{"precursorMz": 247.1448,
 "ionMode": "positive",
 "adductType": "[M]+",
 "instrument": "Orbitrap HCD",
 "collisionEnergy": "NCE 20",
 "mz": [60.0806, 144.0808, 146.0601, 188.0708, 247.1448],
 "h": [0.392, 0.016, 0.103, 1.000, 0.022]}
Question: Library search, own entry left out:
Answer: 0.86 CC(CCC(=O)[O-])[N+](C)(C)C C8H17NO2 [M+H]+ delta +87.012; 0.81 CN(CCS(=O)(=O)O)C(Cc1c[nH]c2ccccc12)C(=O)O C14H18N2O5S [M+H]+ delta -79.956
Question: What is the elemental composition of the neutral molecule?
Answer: C14H19N2O2+
Question: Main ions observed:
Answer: 188.0708 C11H10NO2+, 60.0806 C3H10N+
Question: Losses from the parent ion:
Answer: C3H9N (trimethylamine) to 188.0708
Question: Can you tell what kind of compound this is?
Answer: Organic acids and derivatives > Carboxylic acids and derivatives > Amino acids, peptides, and analogues
Question: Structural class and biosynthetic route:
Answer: Alkaloids / Tryptophan alkaloids
Question: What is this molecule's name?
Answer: Hypaphorine
Question: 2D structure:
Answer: C[N+](C)(C)C(Cc1c[nH]c2ccccc12)C(=O)O
Question: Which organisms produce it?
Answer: Erythrina suberosa, Pisolithus tinctorius, Pisolithus arhizus, Erythrina verna and 9 more
